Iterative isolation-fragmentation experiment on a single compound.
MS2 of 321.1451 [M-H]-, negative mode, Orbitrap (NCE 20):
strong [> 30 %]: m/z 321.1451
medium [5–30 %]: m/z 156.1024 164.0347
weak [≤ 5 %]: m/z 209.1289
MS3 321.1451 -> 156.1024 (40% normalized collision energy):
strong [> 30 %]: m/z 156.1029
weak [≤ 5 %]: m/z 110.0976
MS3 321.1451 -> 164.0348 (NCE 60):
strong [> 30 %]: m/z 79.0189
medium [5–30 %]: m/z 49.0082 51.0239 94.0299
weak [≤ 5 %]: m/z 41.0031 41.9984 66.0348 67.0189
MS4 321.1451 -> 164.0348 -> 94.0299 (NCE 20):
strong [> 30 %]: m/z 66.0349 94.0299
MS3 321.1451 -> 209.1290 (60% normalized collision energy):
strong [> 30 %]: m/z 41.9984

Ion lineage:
C16H21N2O5- -(C8H7NO3)-> C8H14NO2-
C16H21N2O5- -(C8H15NO2)-> C8H6NO3- -(C3H2O2)-> C5H4NO-
C16H21N2O5- -(C5H4O3)-> C11H17N2O2-
FORMULA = C16H22N2O5
SMILES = CC(NC(=O)c1ccco1)C(=O)N1CCCC(CCC(=O)O)C1
